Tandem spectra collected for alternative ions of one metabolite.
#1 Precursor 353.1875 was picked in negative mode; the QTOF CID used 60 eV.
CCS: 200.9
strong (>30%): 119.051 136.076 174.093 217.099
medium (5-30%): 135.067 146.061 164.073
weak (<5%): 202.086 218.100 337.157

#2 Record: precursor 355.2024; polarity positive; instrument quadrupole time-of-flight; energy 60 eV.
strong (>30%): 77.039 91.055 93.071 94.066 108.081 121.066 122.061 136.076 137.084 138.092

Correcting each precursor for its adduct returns 354.1948 from 353.1875 as [M-H]-; 354.1951 from 355.2024 as [M+H]+.
1. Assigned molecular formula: C21H26N2O3
2. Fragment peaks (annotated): from the [M-H]- precursor, 217.099 C12H13N2O2-, 174.093 C11H12NO-, 136.076 C8H10NO-, 135.067 C8H9NO-, 119.051 C8H7O-
3. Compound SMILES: COc1cccc(C2CCN(C(=O)c3cc(O)nc(C(C)C)c3)CC2)c1
